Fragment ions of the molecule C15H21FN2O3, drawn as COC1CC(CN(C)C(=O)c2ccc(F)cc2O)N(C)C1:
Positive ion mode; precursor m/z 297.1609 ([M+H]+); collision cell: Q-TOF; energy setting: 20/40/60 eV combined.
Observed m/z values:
80.050|0.03
81.057|0.03
82.065|0.03
83.030|0.05
94.066|0.07
96.081|0.23
111.025|0.03
127.124|0.02
128.108|1.00
139.020|0.24
159.150|0.77
297.162|0.68
